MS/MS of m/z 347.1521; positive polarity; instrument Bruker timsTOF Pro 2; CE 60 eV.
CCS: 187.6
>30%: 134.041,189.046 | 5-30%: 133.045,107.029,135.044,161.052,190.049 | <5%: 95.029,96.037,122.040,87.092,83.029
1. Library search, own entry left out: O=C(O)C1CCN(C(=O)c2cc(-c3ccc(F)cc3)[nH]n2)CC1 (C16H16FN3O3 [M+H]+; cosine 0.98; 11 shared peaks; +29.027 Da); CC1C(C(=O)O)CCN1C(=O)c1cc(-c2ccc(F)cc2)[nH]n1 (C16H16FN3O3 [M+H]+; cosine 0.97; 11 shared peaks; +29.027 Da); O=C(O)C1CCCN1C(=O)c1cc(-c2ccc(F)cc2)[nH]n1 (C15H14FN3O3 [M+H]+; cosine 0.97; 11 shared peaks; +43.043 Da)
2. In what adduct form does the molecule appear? [M+H]+
3. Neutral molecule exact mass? 346.1441
4. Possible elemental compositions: C17H19FN4O3 (+2.0 ppm), C17H19F5N2 (-5.8 ppm), C11H24ClFN4O5 (+8.4 ppm); 71 CHNOPSFCl formulas within 10 ppm
5. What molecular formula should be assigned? C17H19FN4O3
6. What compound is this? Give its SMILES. CCOC(=O)N1CCN(C(=O)c2cc(-c3ccc(F)cc3)[nH]n2)CC1
